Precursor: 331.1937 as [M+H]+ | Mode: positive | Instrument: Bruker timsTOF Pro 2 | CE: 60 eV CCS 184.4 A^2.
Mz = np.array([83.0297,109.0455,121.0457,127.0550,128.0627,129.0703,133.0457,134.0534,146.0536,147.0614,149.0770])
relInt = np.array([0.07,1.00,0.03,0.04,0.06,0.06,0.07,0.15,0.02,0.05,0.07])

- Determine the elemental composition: C18H23FN4O
- SMILES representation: Cc1noc(C2CN(CC3CC3c3ccc(F)cc3)CCN2C)n1
